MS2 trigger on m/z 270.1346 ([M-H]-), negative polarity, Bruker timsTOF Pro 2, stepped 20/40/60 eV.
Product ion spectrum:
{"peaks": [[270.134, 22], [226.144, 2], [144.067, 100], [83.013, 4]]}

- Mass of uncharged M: 271.1420
- Top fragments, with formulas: 144.067 C6H10NO3-; 83.013 C4H3O2-
- Molecular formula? C13H21NO5
- Give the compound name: 2-{4-[2-(oxan-2-yl)acetyl]morpholin-3-yl}acetic acid
- Molecular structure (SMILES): O=C(O)CC1COCCN1C(=O)CC1CCCCO1
